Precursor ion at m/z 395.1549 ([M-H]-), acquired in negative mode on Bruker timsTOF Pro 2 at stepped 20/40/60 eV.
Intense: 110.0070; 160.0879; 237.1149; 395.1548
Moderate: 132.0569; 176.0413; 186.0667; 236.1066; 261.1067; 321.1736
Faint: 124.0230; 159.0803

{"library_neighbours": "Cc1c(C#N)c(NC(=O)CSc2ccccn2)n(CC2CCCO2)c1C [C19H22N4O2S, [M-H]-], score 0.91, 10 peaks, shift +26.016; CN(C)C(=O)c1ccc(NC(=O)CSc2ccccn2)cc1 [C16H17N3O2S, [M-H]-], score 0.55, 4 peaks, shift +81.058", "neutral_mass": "396.1620", "formula": "C21H24N4O2S", "precursor_ion": "C21H23N4O2S-", "fragments": "261.1067 C14H17N2OS-; 160.0879 C9H10N3-; 110.0070 C5H4NS-", "smiles": "N#Cc1c2c(n(CC3CCCO3)c1NC(=O)CSc1ccccn1)CCCC2"}
